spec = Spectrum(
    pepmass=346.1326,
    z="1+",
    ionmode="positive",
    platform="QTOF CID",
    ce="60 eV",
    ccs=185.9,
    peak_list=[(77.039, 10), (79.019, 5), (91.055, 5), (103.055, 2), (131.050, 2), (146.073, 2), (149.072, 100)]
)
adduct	[M+H]+
formula	C18H20ClN3O2
smiles	Clc1cc2c(cc1OC)CCN(C(=O)c1cc3n(n1)CCCC3)C2
